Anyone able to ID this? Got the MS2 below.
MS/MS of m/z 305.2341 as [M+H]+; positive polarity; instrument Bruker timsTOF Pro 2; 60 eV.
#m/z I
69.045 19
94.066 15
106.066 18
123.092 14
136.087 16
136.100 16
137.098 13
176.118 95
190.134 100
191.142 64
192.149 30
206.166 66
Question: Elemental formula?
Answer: C17H28N4O
Question: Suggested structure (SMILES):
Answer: CC(C)C(Nc1ccnc(C(C)(C)C)n1)C(=O)N1CCCC1
